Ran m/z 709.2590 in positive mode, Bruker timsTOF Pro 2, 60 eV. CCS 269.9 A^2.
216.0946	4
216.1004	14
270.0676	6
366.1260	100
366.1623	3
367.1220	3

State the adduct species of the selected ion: [2M+Na]+
What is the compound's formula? C18H21N3O2S
Precursor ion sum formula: C36H42N6NaO4S2+
Main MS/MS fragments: 270.0676 C12H13N3NaOS+
Suggested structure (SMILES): O=C(Nc1nccc2sccc12)C1CCCN1C(=O)C1CCCC1
Annotated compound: 1-cyclopentanecarbonyl-N-{thieno[3,2-c]pyridin-4-yl}pyrrolidine-2-carboxamide
